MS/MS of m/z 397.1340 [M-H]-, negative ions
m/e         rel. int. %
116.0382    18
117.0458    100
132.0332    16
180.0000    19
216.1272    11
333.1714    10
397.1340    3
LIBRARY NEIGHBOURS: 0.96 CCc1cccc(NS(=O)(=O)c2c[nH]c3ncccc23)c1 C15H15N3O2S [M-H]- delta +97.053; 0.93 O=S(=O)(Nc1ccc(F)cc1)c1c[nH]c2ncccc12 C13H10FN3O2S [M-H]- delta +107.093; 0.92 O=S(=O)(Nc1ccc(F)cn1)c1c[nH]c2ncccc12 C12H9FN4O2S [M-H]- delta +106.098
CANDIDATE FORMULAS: C20H22N4O3S (0.0 ppm), C22H23ClN2O3 (+3.9 ppm), C15H28ClFN4OS2 (+9.0 ppm); 148 CHNOPSFCl formulas within 10 ppm
FORMULA: C20H22N4O3S
PRECURSOR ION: C20H21N4O3S-
FRAGMENTS: 216.1272 C13H16N2O-; 180.0000 C7H4N2O2S-; 132.0332 C7H4N2O-; 117.0458 C7H5N2-; 116.0382 C7H4N2-
RDBE: 12
SMILES: CC1CCCCN1C(=O)c1ccc(NS(=O)(=O)c2c[nH]c3ncccc23)cc1
INSTRUMENT: Bruker timsTOF Pro 2
COLLISION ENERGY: 40 eV
CCS: 184.6
